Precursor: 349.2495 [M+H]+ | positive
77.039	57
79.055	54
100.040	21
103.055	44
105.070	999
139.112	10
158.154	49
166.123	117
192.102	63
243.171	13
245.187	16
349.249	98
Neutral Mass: 348.2413
Formula: C20H32N2O3
Smiles: Cc1ccc(CN(CCO)C(=O)NCC2CCOC2C(C)(C)C)cc1
Instrument: Bruker timsTOF Pro 2
Collision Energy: stepped 20/40/60 eV
Ccs: 187.5
